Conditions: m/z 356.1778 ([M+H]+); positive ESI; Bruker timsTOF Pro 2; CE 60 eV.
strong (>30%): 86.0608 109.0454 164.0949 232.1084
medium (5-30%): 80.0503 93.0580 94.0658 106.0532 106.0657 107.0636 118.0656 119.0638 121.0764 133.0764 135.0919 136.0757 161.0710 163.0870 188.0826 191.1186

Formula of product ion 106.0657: C7H8N+. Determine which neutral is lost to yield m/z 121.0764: C13H14FNO2. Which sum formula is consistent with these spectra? C20H22FN3O2. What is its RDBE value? 11. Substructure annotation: amide; benzene ring; pyridine; morpholine; aryl fluoride. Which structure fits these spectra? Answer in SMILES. c1cccc(F)c1CN(C(=O)c1cncc(N2CCOCC2)c1)C1CC1. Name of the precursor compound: N-cyclopropyl-N-[(2-fluorophenyl)methyl]-5-(morpholin-4-yl)pyridine-3-carboxamide.
